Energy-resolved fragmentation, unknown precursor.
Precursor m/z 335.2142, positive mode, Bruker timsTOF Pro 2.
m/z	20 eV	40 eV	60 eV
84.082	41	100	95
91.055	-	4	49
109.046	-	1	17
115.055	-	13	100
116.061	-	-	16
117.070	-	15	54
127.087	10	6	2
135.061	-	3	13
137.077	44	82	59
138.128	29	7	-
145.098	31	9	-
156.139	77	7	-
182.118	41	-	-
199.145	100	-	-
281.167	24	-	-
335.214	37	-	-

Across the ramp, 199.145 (C10H19N2O2+) is the base peak at the low end and 115.055 (C9H7+) at the high end.
Determine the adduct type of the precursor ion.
[M+H]+
Neutral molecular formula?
C19H27FN2O2
Molecular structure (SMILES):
Cc1cc(C(C)NC(=O)N2CCCC(OC3CCC3)C2)ccc1F
